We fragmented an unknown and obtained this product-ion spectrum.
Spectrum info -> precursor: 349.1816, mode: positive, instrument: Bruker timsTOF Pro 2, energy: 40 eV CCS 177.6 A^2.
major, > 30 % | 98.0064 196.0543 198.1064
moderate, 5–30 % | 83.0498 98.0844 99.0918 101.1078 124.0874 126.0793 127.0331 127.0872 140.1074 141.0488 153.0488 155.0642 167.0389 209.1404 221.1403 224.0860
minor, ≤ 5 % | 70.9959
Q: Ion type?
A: [M+H]+
Q: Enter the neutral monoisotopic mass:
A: 348.1732
Q: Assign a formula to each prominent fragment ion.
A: 198.1064 C9H16N3S+; 196.0543 C8H10N3OS+; 140.1074 C8H14NO+; 124.0874 C6H10N3+; 98.0064 C4H4NS+
Q: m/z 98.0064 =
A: C4H4NS+
Q: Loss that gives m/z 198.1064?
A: C7H9N3O
Q: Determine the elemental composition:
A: C16H24N6OS
Q: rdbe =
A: 8
Q: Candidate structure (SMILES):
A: C1CCN(C(=O)C(C(C)C)n2cncn2)CCN1Cc1cscn1
